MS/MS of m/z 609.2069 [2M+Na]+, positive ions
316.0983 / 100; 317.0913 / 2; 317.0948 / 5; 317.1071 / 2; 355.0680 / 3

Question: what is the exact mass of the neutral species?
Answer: 293.1086
Question: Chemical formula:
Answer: C15H19NO3S
Question: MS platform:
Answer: Bruker timsTOF Pro 2
Question: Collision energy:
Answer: 20 eV
Question: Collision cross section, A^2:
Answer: 233.6
